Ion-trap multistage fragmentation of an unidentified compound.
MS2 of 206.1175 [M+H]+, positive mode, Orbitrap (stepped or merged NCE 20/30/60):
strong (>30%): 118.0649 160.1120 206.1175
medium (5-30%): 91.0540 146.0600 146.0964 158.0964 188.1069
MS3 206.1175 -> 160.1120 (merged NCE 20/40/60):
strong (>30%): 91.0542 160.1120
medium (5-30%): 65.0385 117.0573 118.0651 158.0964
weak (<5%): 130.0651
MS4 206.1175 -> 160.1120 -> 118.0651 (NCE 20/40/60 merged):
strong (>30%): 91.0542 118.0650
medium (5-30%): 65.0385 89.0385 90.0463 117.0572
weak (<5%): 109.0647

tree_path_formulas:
C12H16NO2+ -(CH2O2)-> C11H14N+ -(C3H6)-> C8H8N+
- What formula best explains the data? C12H15NO2
- Name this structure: 2-[2-(pyrrolidin-1-yl)phenyl]acetic acid
- Predicted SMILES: O=C(O)Cc1ccccc1N1CCCC1
